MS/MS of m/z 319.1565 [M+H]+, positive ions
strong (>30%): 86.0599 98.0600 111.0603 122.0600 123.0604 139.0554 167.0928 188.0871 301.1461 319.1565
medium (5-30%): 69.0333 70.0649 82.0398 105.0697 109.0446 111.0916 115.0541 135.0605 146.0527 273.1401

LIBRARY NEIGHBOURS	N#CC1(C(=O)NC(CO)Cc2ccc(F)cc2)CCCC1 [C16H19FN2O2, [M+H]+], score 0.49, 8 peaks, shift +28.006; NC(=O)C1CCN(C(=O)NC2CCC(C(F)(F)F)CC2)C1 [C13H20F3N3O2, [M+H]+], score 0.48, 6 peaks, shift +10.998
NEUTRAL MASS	318.1492
FORMULA	C16H19FN4O2
PRECURSOR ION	C16H20FN4O2+
NEUTRAL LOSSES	H2O (water) to 301.1461
RDBE	9
SMILES	Cc1cc(F)ccc1C(O)Cn1cc(CN2CCCC2=O)nn1
INSTRUMENT	Orbitrap ID-X
COLLISION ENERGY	stepped or merged NCE 20/30/60
